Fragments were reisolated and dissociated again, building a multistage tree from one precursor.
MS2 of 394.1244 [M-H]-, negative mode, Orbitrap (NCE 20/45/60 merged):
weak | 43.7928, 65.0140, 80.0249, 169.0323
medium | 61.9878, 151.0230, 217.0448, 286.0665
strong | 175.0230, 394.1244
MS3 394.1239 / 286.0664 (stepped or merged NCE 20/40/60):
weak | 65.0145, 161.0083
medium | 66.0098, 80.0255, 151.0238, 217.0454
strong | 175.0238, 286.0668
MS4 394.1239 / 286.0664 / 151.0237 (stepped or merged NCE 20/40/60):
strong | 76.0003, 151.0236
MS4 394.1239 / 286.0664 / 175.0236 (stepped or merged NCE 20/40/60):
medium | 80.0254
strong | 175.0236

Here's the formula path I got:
C16H15F3N7O2-, minus C7H8O gives C9H7F3N7O-
1. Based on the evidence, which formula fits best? C16H16F3N7O2
2. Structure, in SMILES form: Cc1nc(C(=O)NC(CO)Cc2ccccc2)nn1-c1n[nH]c(C(F)(F)F)n1
